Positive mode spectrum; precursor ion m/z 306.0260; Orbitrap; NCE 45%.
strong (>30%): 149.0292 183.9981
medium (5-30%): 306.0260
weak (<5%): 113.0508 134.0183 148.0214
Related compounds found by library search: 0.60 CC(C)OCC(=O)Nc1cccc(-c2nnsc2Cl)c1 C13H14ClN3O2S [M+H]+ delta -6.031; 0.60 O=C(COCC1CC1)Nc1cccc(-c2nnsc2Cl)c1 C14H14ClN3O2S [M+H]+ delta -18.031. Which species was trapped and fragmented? [M+H]+. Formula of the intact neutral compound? C14H9ClFN3S. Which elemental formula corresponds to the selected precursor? C14H10ClFN3S+. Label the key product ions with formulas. 113.0508 C5H6FN2+. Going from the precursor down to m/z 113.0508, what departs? C9H4ClNS. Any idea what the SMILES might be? Fc1ccc(Nc2nc(-c3cccc(Cl)c3)cs2)nc1.
